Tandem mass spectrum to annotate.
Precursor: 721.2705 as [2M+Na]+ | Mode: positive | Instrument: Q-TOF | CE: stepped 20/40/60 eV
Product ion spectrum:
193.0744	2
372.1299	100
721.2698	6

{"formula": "C18H18F3N3O", "smiles": "N(C(=O)C1CN(C)CC1C(F)(F)F)c1ncccc1-c1ccccc1", "name": "(3S,4S)-1-methyl-N-(3-phenylpyridin-2-yl)-4-(trifluoromethyl)pyrrolidine-3-carboxamide"}
